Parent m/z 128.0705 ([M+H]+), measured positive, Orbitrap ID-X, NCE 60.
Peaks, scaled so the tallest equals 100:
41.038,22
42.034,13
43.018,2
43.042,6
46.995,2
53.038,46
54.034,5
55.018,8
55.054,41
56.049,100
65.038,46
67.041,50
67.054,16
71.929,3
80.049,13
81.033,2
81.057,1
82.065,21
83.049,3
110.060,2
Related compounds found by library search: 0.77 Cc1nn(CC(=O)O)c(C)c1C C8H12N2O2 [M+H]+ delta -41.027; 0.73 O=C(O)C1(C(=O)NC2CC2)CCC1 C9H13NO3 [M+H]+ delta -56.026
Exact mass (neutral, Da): 127.0633
Formulas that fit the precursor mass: C6H9NO2 (-0.8 ppm)
Suggest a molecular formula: C6H9NO2
Key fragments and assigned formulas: 67.041 C4H5N+; 65.038 C5H5+; 56.049 C3H6N+; 55.054 C4H7+; 53.038 C4H5+
Neutral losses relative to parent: C2H5NO2 (glycine) to 53.038
How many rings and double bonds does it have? 3
Which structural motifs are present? carboxylic acid; secondary amine; pyrrolidine
Translate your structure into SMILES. C1C2CNC1(C(=O)O)C2
